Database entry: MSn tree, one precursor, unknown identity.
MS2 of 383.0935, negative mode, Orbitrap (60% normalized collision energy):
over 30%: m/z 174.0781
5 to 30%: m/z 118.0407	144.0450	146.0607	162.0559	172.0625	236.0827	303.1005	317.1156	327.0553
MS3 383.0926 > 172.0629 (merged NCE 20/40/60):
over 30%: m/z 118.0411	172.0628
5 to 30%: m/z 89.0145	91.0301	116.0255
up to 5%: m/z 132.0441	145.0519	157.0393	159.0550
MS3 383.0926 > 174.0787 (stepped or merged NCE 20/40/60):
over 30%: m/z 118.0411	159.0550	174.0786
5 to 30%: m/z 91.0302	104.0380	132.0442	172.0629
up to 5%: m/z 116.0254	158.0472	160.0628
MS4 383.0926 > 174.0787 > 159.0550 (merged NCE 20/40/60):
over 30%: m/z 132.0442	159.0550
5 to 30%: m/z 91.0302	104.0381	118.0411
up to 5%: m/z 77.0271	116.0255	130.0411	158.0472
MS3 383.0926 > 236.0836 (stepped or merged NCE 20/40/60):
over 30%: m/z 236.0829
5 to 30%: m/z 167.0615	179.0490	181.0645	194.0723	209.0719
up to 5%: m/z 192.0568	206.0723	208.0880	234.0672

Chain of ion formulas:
C17H15N6O3S- -(C9H9NO3S)-> C8H6N5-
C17H15N6O3S- -(C9H7NO3S)-> C8H8N5- -(CH3)-> C7H5N5-
- Which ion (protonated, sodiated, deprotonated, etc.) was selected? [M-H]-
- State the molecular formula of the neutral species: C17H16N6O3S
- Identify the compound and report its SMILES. Cn1cnnc1-c1cncc(NS(=O)(=O)c2ccc3c(c2)CCC(=O)N3)c1
